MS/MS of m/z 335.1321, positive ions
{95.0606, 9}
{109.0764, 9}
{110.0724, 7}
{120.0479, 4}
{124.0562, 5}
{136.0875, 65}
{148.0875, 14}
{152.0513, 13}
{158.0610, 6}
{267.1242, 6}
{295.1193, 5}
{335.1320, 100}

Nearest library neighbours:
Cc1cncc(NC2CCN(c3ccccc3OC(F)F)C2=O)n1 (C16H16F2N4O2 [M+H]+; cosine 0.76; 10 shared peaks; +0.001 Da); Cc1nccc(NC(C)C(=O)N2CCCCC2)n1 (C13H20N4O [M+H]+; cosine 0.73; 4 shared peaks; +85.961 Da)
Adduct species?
[M+H]+
Which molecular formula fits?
C16H16F2N4O2
What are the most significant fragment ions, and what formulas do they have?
295.1193 C16H15N4O2+; 267.1242 C15H15N4O+; 95.0606 C5H7N2+
What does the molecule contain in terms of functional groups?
lactam, benzene ring, pyrimidine
Candidate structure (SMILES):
c1cccc(N2CCC(Nc3ccnc(C)n3)C2=O)c1OC(F)F
Which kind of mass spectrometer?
Bruker timsTOF Pro 2
CE:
stepped 20/40/60 eV
CCS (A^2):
175.6
